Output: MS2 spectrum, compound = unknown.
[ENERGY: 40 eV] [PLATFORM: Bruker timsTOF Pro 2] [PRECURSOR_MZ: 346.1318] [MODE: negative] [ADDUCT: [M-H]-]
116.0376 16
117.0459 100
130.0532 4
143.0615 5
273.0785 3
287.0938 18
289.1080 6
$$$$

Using [M-H]-, the arithmetic 346.1318 + 1.0073 gives 347.1391 Da for M.
formula_candidates=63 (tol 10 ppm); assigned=C19H17N5O2; error=+2.5 ppm; rdbe=14
Fragment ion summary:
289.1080 C17H13N4O-, loss of C2H3NO
287.0938 C17H11N4O-, loss of C2H5NO
143.0615 C9H7N2-, loss of C10H9N3O2
130.0532 C8H6N2-, loss of C11H10N3O2
117.0459 C7H5N2-, loss of C12H11N3O2
116.0376 C7H4N2-, loss of C12H12N3O2
Formula C19H17N5O2 - structure CNC(=O)Cn1ccc2ccc(NC(=O)c3ccc4[nH]cnc4c3)cc21.
